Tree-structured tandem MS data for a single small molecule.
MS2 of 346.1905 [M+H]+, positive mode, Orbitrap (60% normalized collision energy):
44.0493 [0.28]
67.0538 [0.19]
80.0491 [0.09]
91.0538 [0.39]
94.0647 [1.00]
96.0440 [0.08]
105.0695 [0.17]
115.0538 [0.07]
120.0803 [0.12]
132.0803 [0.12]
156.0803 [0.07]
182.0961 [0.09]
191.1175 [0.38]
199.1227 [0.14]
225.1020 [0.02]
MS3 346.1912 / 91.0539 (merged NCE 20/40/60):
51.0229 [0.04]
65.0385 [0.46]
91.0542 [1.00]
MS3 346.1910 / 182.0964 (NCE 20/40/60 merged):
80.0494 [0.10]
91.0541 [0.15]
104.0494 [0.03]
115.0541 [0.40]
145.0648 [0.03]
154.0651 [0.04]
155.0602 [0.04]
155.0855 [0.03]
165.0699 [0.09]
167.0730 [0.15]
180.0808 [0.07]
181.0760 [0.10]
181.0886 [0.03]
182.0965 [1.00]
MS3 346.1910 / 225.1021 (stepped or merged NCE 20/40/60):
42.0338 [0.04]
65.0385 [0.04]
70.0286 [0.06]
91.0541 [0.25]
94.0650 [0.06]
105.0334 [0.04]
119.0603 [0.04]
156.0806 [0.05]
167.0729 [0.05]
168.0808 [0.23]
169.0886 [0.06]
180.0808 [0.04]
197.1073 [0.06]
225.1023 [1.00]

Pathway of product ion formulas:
C22H24N3O+, minus C15H17N3O gives C7H7+
C22H24N3O+, minus C9H12N2O gives C13H12N+
C22H24N3O+, minus C8H11N gives C14H13N2O+
formula	C22H23N3O
smiles	Cc1ccc(NC(=O)N2CCn3cccc3C2c2ccccc2)cc1C
